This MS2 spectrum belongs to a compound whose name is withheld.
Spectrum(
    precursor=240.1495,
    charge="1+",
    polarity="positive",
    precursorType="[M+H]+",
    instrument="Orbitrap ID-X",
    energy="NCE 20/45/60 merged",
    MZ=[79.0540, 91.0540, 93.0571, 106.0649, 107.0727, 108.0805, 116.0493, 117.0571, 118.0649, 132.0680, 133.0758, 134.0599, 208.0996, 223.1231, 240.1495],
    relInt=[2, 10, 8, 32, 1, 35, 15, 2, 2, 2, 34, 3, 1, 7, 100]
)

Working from [M+H]+: M = 240.1495 - 1.0073 = 239.1422 Da.
Filtering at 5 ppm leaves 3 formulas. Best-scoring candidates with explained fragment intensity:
C15H17N3 -0.1 ppm, 98%
C7H21N5O2S +2.6 ppm, 0%
C12H18FN3O -4.9 ppm, 89%
The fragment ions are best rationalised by C15H17N3 (delta -0.1 ppm, RDBE 9).
Fragment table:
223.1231 C15H15N2+, loss of ammonia (H3N)
133.0758 C8H9N2+, loss of C7H9N
116.0493 C8H6N+, loss of C7H12N2
108.0805 C7H10N+, loss of C8H8N2
106.0649 C7H8N+, loss of C8H10N2
93.0571 C6H7N+, loss of C9H11N2
91.0540 C7H7+, loss of C8H11N3
Verdict: 1,3-Di-o-tolylguanidine, formula C15H17N3, SMILES Cc1ccccc1N=C(N)Nc1ccccc1C.
The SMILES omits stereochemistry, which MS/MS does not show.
